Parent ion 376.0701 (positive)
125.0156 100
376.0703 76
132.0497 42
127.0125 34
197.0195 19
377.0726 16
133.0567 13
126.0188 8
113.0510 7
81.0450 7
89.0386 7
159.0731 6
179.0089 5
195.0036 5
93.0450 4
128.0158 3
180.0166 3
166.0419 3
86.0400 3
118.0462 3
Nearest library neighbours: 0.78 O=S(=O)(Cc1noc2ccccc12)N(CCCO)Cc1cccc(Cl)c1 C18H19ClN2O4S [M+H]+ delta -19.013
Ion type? [M+H]+
MolecularFormula: C15H16ClF2N3O2S
Which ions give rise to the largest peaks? 113.0510 C5H6FN2+; 89.0386 C7H5+; 81.0450 C4H5N2+
Structure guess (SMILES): O=S(=O)(c1cnn(CC(F)F)c1)N(Cc1ccc(Cl)cc1)C1CC1
Instrument: Bruker timsTOF Pro 2
CE: 20/40/60 eV combined
Collision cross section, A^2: 175.0
